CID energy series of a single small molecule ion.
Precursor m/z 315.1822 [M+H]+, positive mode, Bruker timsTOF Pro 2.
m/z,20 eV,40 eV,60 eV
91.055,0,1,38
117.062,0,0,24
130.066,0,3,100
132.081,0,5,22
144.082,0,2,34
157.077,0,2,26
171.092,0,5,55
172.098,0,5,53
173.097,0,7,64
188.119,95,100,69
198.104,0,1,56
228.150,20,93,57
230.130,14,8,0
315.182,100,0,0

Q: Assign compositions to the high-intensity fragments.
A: 228.150 C14H18N3+, 198.104 C12H12N3+, 188.119 C11H14N3+, 171.092 C11H11N2+, 157.077 C10H9N2+, 91.055 C7H7+
Q: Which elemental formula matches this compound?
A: C17H22N4O2
Q: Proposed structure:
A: c1(-c2ccccc2C)cc(NC(=O)C(C)(C)NC(C)=O)n(C)n1
